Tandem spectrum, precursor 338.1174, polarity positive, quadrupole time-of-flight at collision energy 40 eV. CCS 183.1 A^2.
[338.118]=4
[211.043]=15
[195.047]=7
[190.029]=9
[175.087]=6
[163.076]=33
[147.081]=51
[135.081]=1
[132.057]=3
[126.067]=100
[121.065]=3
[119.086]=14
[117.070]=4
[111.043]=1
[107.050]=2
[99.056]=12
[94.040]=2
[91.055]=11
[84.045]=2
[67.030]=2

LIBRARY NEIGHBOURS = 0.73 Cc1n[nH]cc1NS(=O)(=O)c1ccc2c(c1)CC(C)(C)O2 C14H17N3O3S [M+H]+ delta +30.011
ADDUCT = [M+H]+
FORMULA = C15H19N3O4S
FRAGMENTS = 211.043 C10H11O3S+; 147.081 C10H11O+; 126.067 C5H8N3O+
SMILES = COc1cc(NS(=O)(=O)c2ccc3c(c2)CC(C)(C)O3)n(C)n1
NAME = N-(3-methoxy-1-methyl-1H-pyrazol-5-yl)-2,2-dimethyl-2,3-dihydro-1-benzofuran-5-sulfonamide
